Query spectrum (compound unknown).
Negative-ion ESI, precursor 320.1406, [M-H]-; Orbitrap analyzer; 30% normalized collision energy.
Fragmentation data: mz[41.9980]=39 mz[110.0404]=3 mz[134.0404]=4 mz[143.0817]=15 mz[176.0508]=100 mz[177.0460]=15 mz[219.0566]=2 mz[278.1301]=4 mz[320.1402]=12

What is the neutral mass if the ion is [M-H]-? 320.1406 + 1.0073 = 321.1479 Da.
17 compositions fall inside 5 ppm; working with C16H20FN3O3 (-3.1 ppm; RDBE 8).
Explained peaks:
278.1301 C14H17FN3O2-, loss of C2H2O
143.0817 C6H11N2O2-, loss of C10H8FNO
134.0404 C8H5FN-, loss of C8H14N2O3
41.9980 CNO-, loss of C15H19FN2O2; cyanate
Our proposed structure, O=C(NC1CC(=O)N(c2cccc(F)c2)C1)N1CCC(O)CC1, matches the formula C16H20FN3O3.
